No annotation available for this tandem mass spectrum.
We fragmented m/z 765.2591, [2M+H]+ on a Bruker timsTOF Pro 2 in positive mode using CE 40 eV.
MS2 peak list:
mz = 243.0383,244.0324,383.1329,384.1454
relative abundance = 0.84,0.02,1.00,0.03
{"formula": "C17H17F3N4O3", "groups": "amide; lactam; benzene ring; piperazine; imidazole; trifluoromethyl", "smiles": "O=C(c1ccc2c(c1)[nH]c(=O)n2CC(F)(F)F)N1CCN2C(=O)CCC2C1"}
